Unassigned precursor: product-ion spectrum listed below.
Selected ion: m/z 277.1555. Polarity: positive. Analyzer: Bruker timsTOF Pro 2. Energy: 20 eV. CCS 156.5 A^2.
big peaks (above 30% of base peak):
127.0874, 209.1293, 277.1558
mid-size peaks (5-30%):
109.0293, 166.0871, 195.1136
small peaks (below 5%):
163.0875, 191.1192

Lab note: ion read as [M+H]+, so M = 277.1555 - 1.0073 = 276.1482 Da.
Candidates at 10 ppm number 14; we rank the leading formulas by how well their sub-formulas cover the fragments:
C15H20N2O3 +3.0 ppm, 100%
C8H17FN8O2 +8.6 ppm, 100%
C10H21ClN6O +6.1 ppm, 99%
Candidate C15H20N2O3 preferred (+3.0 ppm, RDBE 7); candidates such as C8H17FN8O2 achieve the same coverage only with more heteroatom kinds.
The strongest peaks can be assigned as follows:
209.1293 C11H17N2O2+, loss of C4H4O
195.1136 C10H15N2O2+, loss of C5H6O
191.1192 C11H15N2O+, loss of C4H6O2
166.0871 C9H12NO2+, loss of C6H9NO
127.0874 C6H11N2O+, loss of C9H10O2
109.0293 C6H5O2+, loss of C9H16N2O
The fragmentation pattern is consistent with Cc1ccoc1C(=O)N1CCCN(C(=O)C2CC2)CC1, formula C15H20N2O3.
